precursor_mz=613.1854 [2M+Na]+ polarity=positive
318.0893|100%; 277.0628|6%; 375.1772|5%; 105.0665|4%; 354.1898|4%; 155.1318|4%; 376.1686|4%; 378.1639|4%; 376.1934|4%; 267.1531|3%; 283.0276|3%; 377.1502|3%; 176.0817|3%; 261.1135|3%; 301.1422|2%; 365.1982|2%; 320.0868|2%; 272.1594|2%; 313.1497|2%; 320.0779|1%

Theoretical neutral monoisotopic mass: 295.0991
What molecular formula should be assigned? C13H17N3O3S
In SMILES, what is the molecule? CCc1ccc(S(=O)(=O)Nc2nonc2C)cc1CC
MS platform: Bruker timsTOF Pro 2
Energy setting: 40 eV
Collision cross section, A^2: 247.2
